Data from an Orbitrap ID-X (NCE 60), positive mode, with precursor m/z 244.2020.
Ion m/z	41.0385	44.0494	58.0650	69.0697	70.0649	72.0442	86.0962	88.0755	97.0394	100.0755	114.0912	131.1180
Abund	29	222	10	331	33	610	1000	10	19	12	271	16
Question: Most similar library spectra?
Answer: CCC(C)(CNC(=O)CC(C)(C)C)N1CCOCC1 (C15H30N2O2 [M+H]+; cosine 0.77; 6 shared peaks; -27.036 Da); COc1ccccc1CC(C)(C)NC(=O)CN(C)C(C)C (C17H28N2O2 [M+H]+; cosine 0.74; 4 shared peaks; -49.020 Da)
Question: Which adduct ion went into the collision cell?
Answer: [M+H]+
Question: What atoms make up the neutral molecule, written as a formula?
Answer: C12H25N3O2
Question: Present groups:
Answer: amide, primary amine, tertiary amine, morpholine
Question: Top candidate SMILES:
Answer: C(C)(CC)C(N)C(=O)NCCN1CCOCC1
Question: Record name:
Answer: (2S,3S)-2-Amino-3-methyl-N-(2-morpholinoethyl)pentanamide
